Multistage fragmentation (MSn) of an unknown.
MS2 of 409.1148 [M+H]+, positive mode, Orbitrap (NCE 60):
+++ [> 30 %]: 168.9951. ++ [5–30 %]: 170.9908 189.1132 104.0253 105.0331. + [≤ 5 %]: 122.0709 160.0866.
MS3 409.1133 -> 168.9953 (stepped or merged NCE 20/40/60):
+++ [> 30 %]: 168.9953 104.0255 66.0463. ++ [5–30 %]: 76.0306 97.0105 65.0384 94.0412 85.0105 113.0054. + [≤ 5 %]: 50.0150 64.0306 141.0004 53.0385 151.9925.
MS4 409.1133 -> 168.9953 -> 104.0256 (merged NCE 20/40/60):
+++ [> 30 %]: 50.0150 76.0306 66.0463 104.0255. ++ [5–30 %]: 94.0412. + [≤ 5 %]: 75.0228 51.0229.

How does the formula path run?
C18H19F2N4O3S+ -(C11H14F2N4)-> C7H5O3S+ -(HO2S)-> C7H4O+
FORMULA	C18H18F2N4O3S
SMILES	O=C(c1ccccc1S(=O)(=O)C(F)F)N1CC2CN(c3cnccn3)CC2C1
